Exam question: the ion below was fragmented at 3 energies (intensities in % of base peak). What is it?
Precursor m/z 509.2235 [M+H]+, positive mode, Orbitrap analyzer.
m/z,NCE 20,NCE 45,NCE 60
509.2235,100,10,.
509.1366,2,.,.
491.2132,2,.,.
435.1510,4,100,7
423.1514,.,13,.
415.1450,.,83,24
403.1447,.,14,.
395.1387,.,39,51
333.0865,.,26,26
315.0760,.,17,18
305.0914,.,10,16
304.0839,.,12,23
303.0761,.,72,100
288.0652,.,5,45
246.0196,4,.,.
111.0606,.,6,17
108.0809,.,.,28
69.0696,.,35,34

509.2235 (C24H32ClF2N6O2+) is most intense at low collision energy but is overtaken by 303.0761 (C13H12ClN6O+) at high collision energy.
Question: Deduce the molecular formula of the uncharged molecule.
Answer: C24H31ClF2N6O2
Question: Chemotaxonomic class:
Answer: Organoheterocyclic compounds > Benzimidazoles
Question: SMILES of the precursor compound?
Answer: CC1CN(c2ncc(Cl)c(Nc3ccc4c(c3)n(CCC(C)(C)O)c(=O)n4C)n2)CC(C)C1(F)F
